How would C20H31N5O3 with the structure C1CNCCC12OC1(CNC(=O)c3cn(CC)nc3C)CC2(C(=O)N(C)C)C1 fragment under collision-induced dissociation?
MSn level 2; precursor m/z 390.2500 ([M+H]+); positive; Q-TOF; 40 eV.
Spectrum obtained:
109.0406 (13, C5H5N2O+), 136.0761 (2, C8H10NO+), 137.0719 (100, C7H9N2O+), 146.0972 (5, C10H12N+), 154.0984 (2, C7H12N3O+), 174.0922 (7, C11H12NO+)
CCS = 202.8
